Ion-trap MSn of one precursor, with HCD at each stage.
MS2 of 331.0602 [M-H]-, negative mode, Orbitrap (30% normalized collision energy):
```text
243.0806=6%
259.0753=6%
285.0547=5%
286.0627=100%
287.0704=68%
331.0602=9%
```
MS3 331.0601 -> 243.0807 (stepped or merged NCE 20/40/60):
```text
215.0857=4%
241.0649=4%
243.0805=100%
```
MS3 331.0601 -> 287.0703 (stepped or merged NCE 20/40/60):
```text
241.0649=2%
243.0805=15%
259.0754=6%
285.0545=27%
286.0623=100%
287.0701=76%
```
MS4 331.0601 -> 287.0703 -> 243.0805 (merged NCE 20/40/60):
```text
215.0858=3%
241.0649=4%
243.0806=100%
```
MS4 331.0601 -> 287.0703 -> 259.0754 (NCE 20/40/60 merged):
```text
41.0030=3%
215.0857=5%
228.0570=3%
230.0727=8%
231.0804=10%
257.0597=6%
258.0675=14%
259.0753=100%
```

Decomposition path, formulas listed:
C20H11O5- -(C2O4)-> C18H11O-
C20H11O5- -(CO2)-> C19H11O3- -(CO2)-> C18H11O-
C20H11O5- -(CO2)-> C19H11O3- -(CO)-> C18H11O2-
Q: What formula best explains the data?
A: C20H12O5
Q: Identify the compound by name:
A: fluorescein
Q: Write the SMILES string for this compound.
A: O=C1OC2(c3ccc(O)cc3Oc3cc(O)ccc32)c2ccccc21
